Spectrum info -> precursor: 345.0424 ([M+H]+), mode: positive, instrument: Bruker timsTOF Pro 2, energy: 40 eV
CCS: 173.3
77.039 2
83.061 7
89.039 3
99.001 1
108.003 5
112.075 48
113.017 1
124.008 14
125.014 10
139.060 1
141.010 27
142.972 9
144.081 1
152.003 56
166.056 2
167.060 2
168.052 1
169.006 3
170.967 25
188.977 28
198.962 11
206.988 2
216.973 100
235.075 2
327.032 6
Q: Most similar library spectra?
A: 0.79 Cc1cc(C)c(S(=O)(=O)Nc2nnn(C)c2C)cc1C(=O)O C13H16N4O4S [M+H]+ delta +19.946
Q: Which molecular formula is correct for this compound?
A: C12H13ClN4O4S
Q: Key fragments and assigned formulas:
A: 216.973 C8H6ClO3S+; 198.962 C8H4ClO2S+; 188.977 C7H6ClO2S+; 170.967 C7H4ClOS+; 141.010 C7H6ClO+
Q: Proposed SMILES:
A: Cc1c(Cl)cc(S(=O)(=O)Nc2nnn(C)c2C)cc1C(=O)O
Q: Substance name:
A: 3-chloro-5-[(1,5-dimethyl-1H-1,2,3-triazol-4-yl)sulfamoyl]-2-methylbenzoic acid
